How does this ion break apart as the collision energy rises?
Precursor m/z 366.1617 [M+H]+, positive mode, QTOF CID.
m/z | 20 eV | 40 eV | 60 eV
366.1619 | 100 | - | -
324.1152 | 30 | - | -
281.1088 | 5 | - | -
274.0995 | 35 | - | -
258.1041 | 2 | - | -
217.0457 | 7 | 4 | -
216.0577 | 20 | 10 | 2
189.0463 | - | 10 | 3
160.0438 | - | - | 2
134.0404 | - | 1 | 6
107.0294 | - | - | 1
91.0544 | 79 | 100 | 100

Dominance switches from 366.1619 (C21H21FN3O2+) to 91.0544 (C7H7+) across the collision energy range.
Question: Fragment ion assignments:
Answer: 324.1152 C18H15FN3O2+, 274.0995 C14H13FN3O2+, 216.0577 C11H7FN3O+, 91.0544 C7H7+
Question: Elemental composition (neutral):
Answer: C21H20FN3O2
Question: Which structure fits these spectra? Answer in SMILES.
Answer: c1(CN(C(=O)c2nn(-c3ccc(F)cc3)ccc2=O)C(C)C)ccccc1
